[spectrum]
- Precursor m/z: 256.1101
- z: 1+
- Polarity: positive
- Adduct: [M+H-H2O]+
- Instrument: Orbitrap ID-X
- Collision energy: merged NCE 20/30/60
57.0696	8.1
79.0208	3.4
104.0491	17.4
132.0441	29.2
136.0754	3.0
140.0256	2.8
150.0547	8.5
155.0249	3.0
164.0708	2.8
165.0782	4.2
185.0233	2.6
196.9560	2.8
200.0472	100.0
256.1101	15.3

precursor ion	C13H19ClNO2+
fragments	200.0472 C9H11ClNO2+, 165.0782 C9H11NO2+, 150.0547 C8H8NO2+, 132.0441 C8H6NO+, 57.0696 C4H9+
neutral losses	C4H8 (butene) to 200.0472
formula	C13H20ClNO3
groups	phenol, alcohol, methoxy, secondary amine, benzene ring, aryl chloride
smiles	COc1c(O)ccc(C(O)CNC(C)(C)C)c1Cl
